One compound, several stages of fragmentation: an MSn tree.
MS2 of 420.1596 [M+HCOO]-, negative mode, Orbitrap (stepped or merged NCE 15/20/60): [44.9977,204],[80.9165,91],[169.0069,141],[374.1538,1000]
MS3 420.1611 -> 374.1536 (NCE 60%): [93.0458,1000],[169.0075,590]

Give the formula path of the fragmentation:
C20H26N3O5S- -(CH2O2)-> C19H24N3O3S-
- Formula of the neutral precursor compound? C19H25N3O3S
- Structure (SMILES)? CN(C)S(=O)(=O)c1ccc(NCC2(c3ccccc3)CCOCC2)nc1
